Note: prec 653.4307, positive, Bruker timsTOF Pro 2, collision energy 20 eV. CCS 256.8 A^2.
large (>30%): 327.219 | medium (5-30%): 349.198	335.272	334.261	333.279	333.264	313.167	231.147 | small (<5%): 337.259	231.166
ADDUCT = [2M+H]+
FORMULA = C19H26N4O
FRAGMENTS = 327.219 C19H27N4O+
RDBE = 9
GROUPS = urea; benzene ring; pyrrolidine; pyrazole
SMILES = Cc1c(C(C)NC(=O)N2CCC(c3ccccc3)C2C)cnn1C
NAME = N-[1-(1,5-dimethyl-1H-pyrazol-4-yl)ethyl]-2-methyl-3-phenylpyrrolidine-1-carboxamide
